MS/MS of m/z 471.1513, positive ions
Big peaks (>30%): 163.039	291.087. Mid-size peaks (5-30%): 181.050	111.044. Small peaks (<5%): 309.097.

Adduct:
[M+H]+
Q: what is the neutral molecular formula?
C21H26O12
Can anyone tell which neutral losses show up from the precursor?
C6H12O6 (a hexose) to 291.087
Are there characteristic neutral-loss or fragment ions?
163.039 = caffeoyl acylium
Give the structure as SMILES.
O=C(C=Cc1ccc(O)c(O)c1)OC1C(O)C=CC(OC2OC(CO)C(O)C(O)C2O)C1O
Instrument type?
Orbitrap ID-X
Energy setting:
20% (normalized)
